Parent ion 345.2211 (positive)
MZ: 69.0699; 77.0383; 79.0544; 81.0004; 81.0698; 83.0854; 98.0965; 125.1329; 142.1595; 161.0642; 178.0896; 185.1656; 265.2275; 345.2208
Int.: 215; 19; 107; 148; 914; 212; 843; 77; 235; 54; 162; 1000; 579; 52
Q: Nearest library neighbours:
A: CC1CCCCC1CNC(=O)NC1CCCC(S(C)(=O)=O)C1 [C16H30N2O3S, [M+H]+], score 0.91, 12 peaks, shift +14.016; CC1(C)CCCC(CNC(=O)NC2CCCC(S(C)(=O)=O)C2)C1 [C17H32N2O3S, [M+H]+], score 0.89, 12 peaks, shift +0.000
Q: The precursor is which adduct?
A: [M+H]+
Q: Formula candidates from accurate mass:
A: C25H28O (-0.6 ppm), C15H26F2N6O (+0.6 ppm), C17H32N2O3S (+1.3 ppm), C18H25FN6 (+3.9 ppm), C12H30F2N6OS (-9.2 ppm); 24 CHNOPSFCl formulas within 10 ppm
Q: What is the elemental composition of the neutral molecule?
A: C17H32N2O3S
Q: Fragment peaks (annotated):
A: 265.2275 C16H29N2O+; 185.1656 C10H21N2O+; 142.1595 C9H20N+; 98.0965 C6H12N+; 81.0698 C6H9+
Q: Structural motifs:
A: sulfone; urea
Q: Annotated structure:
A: CCC1CCCC(CNC(=O)NC2CCCC(S(C)(=O)=O)C2)C1
Q: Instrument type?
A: Bruker timsTOF Pro 2
Q: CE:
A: 40 eV
Q: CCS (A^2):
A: 188.2
